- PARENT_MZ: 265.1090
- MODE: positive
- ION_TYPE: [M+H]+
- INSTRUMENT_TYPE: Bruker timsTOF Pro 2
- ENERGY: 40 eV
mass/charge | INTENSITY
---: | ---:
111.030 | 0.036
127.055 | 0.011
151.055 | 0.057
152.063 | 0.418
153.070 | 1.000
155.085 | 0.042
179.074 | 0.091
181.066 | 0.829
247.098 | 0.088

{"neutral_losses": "H2O (water) to 247.098", "formula": "C15H12N4O", "groups": "amide, benzene ring", "smiles": "O=C(Nc1nnc[nH]1)c1ccc(-c2ccccc2)cc1", "name": "N-(4H-1,2,4-triazol-3-yl)-[1,1'-biphenyl]-4-carboxamide"}
